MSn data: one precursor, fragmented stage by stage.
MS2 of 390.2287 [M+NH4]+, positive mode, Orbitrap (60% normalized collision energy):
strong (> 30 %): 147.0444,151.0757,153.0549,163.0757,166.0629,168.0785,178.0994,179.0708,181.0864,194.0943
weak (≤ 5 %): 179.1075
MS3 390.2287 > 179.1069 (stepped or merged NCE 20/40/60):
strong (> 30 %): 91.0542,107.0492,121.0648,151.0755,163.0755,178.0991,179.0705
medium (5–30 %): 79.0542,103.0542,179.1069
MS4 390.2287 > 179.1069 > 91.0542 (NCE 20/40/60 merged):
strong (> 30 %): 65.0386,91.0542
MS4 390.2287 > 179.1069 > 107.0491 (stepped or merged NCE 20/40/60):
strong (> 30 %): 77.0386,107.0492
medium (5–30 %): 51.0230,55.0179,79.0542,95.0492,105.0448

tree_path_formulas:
C22H32NO5+ -(C11H17NO3)-> C11H15O2+ -(C4H8O2)-> C7H7+
C22H32NO5+ -(C11H17NO3)-> C11H15O2+ -(C4H8O)-> C7H7O+
- What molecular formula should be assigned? C22H28O5
- Structure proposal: C=CCc1ccc(OC(C)Cc2cc(OC)c(OC)c(OC)c2)c(OC)c1
